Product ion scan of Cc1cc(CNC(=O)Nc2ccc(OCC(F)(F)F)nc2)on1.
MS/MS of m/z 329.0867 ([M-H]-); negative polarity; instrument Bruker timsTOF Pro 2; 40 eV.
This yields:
96.0091|3 107.0252|7(C5H3N2O-) 108.0330|100(C5H4N2O-) 119.0243|3(C6H3N2O-) 151.0303|3 171.0367|3 191.0429|3
Ion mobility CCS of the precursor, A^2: 188.8
